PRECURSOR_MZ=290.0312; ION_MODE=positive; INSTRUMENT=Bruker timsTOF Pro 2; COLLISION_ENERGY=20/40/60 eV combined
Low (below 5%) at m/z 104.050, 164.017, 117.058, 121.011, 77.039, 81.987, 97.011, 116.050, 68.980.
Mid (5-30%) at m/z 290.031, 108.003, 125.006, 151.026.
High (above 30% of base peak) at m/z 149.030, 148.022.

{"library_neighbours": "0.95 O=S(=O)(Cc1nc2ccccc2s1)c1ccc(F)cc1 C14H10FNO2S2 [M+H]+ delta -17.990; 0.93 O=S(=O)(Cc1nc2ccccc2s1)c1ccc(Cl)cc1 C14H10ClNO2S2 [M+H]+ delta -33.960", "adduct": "[M+H]+", "candidate_formulas": "C7H13Cl2N3O5 (+2.4 ppm), C14H11NO2S2 (+2.8 ppm), C9H11F4NOS2 (+7.3 ppm), C12H2F3N5O (+9.6 ppm); 48 CHNOPSFCl formulas within 10 ppm", "formula": "C14H11NO2S2", "fragments": "149.030 C8H7NS+; 148.022 C8H6NS+; 125.006 C6H5OS+; 108.003 C6H4S+", "name": "2-[(benzenesulfonyl)methyl]-1,3-benzothiazole", "smiles": "c1ccccc1S(=O)(=O)Cc1nc2ccccc2s1"}
